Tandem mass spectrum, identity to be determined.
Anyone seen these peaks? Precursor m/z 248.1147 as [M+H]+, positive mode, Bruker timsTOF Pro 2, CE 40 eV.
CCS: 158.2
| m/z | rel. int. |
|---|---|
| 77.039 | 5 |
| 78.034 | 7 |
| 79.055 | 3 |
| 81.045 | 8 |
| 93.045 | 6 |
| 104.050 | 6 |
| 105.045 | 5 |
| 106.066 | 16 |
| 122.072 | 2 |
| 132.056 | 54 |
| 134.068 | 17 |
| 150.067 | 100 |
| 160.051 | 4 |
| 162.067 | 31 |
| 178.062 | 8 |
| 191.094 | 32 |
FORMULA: C11H13N5O2
SMILES: CNC(=O)N(C)C(=O)c1cnc2[nH]nc(C)c2c1
